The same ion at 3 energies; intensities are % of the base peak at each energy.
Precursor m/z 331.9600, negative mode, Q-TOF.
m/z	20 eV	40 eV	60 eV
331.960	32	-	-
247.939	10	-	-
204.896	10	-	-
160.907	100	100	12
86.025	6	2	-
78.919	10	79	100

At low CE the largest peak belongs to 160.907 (C4H2BrS-); by high CE, 78.919 (Br-) is largest.
adduct: [M-H]-
fragments: 160.907 C4H2BrS-; 78.919 Br-
formula: C11H12BrNO4S
smiles: O=C(O)CC1CN(C(=O)c2sccc2Br)CCO1
